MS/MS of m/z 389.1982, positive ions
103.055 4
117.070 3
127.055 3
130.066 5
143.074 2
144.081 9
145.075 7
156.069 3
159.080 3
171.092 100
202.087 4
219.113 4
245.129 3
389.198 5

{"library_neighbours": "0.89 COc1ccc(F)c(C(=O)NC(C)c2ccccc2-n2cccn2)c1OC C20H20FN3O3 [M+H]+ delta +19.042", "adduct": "[M+H]+", "candidate_formulas": "C13H31ClFN6O2P (-2.4 ppm), C23H24N4O2 (+2.6 ppm), C15H25F5N4O2 (+3.0 ppm), C14H27F3N4O5 (-6.3 ppm), C20H34ClO3P (-6.4 ppm); 89 CHNOPSFCl formulas within 10 ppm", "formula": "C23H24N4O2", "smiles": "CC(NC(=O)N1CC=C(c2ccc(O)cc2)CC1)c1ccc(-n2cccn2)cc1", "instrument": "Bruker timsTOF Pro 2", "collision_energy": "20/40/60 eV combined", "ccs": "204.4"}
